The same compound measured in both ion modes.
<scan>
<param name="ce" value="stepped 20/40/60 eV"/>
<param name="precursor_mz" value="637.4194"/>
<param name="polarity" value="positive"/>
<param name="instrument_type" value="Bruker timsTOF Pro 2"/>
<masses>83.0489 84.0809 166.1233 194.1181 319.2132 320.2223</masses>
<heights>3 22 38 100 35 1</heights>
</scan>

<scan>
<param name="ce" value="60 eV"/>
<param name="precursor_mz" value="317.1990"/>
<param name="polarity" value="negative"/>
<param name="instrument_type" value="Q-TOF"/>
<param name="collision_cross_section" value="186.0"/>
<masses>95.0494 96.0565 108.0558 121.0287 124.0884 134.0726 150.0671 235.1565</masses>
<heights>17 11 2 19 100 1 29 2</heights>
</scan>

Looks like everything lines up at 318.2061 from 637.4194 as [2M+H]+, 318.2063 from 317.1990 as [M-H]- neutral.
Give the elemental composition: C17H26N4O2. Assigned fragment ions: from the [M-H]- precursor, 150.0671 C7H8N3O-, 124.0884 C6H10N3-, 121.0287 C7H5O2-, 96.0565 C4H6N3-, 95.0494 C6H7O-. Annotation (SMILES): CCCc1cc(NC(=O)C2CCCCN2C(=O)C2CC2C)n[nH]1.
